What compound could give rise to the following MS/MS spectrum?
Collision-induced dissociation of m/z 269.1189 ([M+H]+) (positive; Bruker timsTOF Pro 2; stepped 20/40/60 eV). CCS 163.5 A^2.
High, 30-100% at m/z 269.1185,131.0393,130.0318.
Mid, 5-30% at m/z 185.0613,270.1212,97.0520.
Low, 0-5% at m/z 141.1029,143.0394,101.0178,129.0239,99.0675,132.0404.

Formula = C10H16N6OS
Name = 5-{[(5-butyl-1,2,4-oxadiazol-3-yl)methyl]sulfanyl}-4-methyl-4H-1,2,4-triazol-3-amine
Smiles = CCCCc1nc(CSc2nnc(N)n2C)no1
